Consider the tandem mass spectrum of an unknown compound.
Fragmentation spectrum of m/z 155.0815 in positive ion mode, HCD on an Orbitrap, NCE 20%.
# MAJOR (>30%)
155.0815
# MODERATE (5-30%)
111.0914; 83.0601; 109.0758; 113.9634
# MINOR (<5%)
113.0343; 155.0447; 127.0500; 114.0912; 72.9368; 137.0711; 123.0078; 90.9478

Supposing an [M+H]+ ion, M works out to 155.0815 - 1.0073 = 154.0742 Da.
Which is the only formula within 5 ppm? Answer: C7H10N2O2 (0.0 ppm, RDBE 4).
Product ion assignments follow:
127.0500 C5H7N2O2+, loss of ethylene (C2H4)
113.0343 C4H5N2O2+, loss of propene (C3H6)
111.0914 C6H11N2+, loss of carbon dioxide (CO2)
109.0758 C6H9N2+, loss of formic acid (or H2O + CO) (CH2O2)
83.0601 C4H7N2+, loss of C3H4O2
Interpreted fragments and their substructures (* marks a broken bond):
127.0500 *C(*)n1ccnc1C(=O)O
113.0343 *n1ccnc1C(=O)O
111.0914 *c1nccn1C(C)C
109.0758 *c1nccn1C(C)C
What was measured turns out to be CC(C)n1ccnc1C(=O)O, i.e. C7H10N2O2.
